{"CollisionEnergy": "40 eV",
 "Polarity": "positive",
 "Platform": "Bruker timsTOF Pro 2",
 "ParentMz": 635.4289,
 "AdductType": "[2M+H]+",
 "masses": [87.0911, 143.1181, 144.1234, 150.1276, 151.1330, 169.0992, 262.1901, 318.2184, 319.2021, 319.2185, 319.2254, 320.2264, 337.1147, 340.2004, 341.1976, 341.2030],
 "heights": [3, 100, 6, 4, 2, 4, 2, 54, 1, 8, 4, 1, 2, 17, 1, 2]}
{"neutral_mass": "317.2103", "formula": "C18H27N3O2", "smiles": "CCC(=O)N1CCC(NC(=O)NCCCc2ccccc2C)C1"}
